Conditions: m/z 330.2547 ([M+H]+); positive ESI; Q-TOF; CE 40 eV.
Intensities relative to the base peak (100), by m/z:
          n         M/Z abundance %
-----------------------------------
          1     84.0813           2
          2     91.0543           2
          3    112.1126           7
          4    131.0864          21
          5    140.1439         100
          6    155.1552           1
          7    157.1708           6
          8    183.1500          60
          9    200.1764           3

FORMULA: C20H31N3O
SMILES: CCN1CCC(CCNC(=O)NC2(C)Cc3ccccc3C2)CC1
